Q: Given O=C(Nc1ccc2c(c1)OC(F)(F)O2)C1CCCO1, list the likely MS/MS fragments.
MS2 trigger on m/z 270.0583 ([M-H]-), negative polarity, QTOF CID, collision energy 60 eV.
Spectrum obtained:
#Ion m/z	rel_int	assignment
76.0184	1.000
77.0392	0.136	C6H5-
78.0342	0.507
90.0349	0.114	C6H4N-
102.0380	0.101
105.0238	0.107
106.0323	0.117
106.0423	0.137
107.0315	0.112
118.0299	0.065
131.0369	0.101
134.0256	0.039
149.0087	0.057
149.0111	0.119
149.0158	0.149
